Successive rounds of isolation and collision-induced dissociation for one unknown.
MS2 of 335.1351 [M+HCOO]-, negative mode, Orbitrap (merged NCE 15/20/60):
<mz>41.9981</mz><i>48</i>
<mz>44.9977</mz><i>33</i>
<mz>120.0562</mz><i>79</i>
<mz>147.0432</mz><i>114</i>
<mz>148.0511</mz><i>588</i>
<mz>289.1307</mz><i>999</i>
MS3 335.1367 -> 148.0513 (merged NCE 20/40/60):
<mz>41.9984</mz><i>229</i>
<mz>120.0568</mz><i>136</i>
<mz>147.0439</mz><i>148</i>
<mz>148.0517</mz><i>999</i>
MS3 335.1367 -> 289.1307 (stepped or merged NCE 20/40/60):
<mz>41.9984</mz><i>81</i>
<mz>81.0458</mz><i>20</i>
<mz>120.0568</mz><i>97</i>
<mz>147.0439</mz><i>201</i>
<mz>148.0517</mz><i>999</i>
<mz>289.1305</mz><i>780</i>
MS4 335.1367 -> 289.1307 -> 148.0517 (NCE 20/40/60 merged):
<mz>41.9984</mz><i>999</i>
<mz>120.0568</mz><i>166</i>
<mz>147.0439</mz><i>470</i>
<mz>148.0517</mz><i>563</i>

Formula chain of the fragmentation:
C15H19N4O5- -(C8H13NO4)-> C7H6N3O-
C15H19N4O5- -(CH2O2)-> C14H17N4O3- -(C7H11NO2)-> C7H6N3O-
{"formula": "C14H18N4O3", "smiles": "OCC1CCCN1CC(=O)Nc1ccc2[nH]c(=O)[nH]c2c1"}
